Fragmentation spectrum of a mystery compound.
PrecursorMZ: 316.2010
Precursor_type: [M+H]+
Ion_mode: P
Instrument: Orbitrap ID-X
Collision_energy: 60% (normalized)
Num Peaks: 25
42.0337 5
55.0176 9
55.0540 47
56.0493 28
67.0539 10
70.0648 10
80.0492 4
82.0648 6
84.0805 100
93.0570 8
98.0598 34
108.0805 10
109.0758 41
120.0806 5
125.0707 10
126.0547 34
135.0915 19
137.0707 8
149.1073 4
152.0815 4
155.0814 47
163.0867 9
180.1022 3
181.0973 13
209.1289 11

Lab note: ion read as [M+H]+, so M = 316.2010 - 1.0073 = 315.1937 Da.
Only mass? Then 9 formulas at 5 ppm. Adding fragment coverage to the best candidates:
C13H26ClN7 -0.3 ppm, 66%
C11H22FN9O +1.9 ppm, 77%
C18H25N3O2 -3.0 ppm, 100%
The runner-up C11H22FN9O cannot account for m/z 155.0814, which C18H25N3O2 explains as C7H11N2O2+.
Top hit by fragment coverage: C18H25N3O2 [-3.0 ppm, RDBE 8]
Key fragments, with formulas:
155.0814 C7H11N2O2+, loss of C11H15N
126.0547 C6H8NO2+, loss of C12H18N2
109.0758 C6H9N2+, loss of C12H17NO2
84.0805 C5H10N+, loss of C13H16N2O2; tetrahydropyridinium (piperidine type)
55.0540 C4H7+, loss of C14H19N3O2
The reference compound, CN(c1ccccc1)C1CCN(C(=O)C2CCNC(=O)C2)CC1, has the formula C18H25N3O2.
Heads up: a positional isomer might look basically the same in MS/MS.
